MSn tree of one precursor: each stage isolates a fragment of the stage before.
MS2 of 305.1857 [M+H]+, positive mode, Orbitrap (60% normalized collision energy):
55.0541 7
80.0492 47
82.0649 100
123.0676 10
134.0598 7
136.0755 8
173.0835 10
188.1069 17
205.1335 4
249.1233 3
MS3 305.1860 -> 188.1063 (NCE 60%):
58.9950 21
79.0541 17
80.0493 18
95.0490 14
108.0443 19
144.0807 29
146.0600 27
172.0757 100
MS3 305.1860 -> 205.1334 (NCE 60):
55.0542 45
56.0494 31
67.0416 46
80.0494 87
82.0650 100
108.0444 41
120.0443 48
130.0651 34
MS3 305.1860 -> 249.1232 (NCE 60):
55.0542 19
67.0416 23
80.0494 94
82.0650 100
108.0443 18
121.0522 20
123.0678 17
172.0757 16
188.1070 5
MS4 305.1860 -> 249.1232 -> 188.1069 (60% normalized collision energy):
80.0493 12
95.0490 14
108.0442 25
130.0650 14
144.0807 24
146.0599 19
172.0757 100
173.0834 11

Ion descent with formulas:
C17H25N2O3+ -(C5H11NO2)-> C12H14NO+
C17H25N2O3+ -(C5H8O2)-> C12H17N2O+
C17H25N2O3+ -(C4H8)-> C13H17N2O3+ -(CH3NO2)-> C12H14NO+
- Proposed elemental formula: C17H24N2O3
- What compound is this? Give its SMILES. COc1ccccc1N1CC2CC1CN2C(=O)OC(C)(C)C
